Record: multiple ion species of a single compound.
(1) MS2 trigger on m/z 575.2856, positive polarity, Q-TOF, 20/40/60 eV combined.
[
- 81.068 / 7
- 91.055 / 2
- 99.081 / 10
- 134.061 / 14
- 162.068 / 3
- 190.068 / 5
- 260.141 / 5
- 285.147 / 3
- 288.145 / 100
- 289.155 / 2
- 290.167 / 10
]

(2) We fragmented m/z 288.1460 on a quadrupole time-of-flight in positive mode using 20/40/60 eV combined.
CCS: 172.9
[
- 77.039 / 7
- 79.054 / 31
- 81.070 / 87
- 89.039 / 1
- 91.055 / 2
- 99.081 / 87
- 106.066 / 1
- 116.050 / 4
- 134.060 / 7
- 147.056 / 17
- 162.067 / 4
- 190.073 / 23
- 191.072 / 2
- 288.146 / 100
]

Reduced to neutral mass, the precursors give 287.1392 from 575.2856 as [2M+H]+, 287.1387 from 288.1460 as [M+H]+.
Molecular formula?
C14H17N5O2
Note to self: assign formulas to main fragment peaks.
from the [2M+H]+ precursor, 288.145 C14H18N5O2+, 99.081 C6H11O+, 81.068 C6H9+
Resolved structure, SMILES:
n1nc(-c2ccc(C(N)=O)cc2)nn1CC1CCCCO1
Give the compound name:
4-{2-[(oxan-2-yl)methyl]-2H-1,2,3,4-tetrazol-5-yl}benzamide
